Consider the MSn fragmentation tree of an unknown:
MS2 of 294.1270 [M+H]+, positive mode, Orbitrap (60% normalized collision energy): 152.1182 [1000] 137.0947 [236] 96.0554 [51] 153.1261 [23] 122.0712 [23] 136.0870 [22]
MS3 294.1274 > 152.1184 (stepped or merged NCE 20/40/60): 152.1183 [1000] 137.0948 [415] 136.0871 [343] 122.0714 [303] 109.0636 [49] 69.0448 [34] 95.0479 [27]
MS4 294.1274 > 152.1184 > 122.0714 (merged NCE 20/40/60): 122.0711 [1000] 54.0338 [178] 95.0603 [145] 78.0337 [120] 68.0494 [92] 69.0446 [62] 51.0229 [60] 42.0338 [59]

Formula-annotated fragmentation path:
C14H20N3O2S+ -(C6H6O2S)-> C8H14N3+ -(C2H6)-> C6H8N3+
Question: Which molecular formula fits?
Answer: C14H19N3O2S
Question: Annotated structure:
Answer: Cn1nc(C(C)(C)C)cc1NS(=O)(=O)c1ccccc1
